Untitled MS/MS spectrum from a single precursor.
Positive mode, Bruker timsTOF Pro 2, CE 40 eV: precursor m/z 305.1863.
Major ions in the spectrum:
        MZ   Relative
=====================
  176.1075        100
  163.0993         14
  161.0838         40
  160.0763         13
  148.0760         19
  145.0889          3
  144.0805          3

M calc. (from [M+H]+): 305.1863 - 1.0073 = 304.1790 Da
Mass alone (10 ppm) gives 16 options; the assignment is C17H24N2O3, error +1.1 ppm, RDBE 7.
Diagnostic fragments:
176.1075 C11H14NO+, loss of C6H11NO2
163.0993 C10H13NO+, loss of C7H12NO2
161.0838 C10H11NO+, loss of C7H14NO2
160.0763 C10H10NO+, loss of C7H15NO2
148.0760 C9H10NO+, loss of C8H15NO2
Give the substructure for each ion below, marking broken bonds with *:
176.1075 *CN1CCCc2cccc(OC)c21
163.0993 *N1CCCc2cccc(OC)c21
161.0838 *N1CCCc2cccc(OC)c21
160.0763 *N1CCCc2cccc(OC)c21
Note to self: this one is COc1cccc2c1N(CC(=O)N1CCOC(C)C1)CCC2, C17H24N2O3.
